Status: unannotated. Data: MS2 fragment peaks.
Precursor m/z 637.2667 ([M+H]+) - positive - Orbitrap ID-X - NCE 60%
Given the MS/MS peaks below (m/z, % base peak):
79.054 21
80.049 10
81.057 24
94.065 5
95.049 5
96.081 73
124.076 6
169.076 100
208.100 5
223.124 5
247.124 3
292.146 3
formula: C32H35F3N8OS
smiles: CNc1nc(NC2CCN(Cc3ccc4c(cc(C#N)n4CC45CC(NC=O)(C4)C5)c3C)CC2)c2cc(CC(F)(F)F)sc2n1
